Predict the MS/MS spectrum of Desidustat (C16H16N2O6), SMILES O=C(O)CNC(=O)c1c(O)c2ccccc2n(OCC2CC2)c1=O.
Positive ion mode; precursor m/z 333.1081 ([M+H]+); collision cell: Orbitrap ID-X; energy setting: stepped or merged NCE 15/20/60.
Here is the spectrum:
[
333.109 0.09
279.062 0.16
261.051 0.14
258.077 0.04
233.056 0.79
232.097 0.12
222.040 0.23
190.050 0.04
177.042 0.13
176.035 0.03
130.086 0.26
130.029 0.07
88.039 0.03
76.039 0.13
55.054 1.00
53.039 0.05
]
